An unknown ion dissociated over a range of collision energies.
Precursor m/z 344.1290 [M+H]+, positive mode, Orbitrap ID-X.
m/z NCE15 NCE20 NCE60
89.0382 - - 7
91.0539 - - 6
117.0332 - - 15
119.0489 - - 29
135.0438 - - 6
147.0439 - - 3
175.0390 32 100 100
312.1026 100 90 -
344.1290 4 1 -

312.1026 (C18H15FNO3+) is most intense at low collision energy but is overtaken by 175.0390 (C10H7O3+) at high collision energy.
FORMULA	C19H18FNO4
SMILES	COc1cccc2cc(C(=O)NCC(OC)c3cccc(F)c3)oc12
